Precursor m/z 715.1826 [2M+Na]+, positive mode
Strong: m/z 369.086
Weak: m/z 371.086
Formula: C15H17F3N2O2S
Precursor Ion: C30H34F6N4NaO4S2+
Instrument: Bruker timsTOF Pro 2
Collision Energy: 20 eV
Ccs: 244.9
